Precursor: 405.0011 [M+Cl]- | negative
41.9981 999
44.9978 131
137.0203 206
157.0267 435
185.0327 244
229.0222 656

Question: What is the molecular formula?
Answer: C16H10ClF3N2O3
Question: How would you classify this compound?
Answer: Benzene and substituted derivatives / Trifluoromethylbenzenes
Question: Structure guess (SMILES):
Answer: c1cc(-c2nn(Cc3cc(Cl)ccc3O)c(=O)o2)ccc1C(F)(F)F
Question: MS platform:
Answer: Orbitrap ID-X
Question: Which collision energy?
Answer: NCE 60%
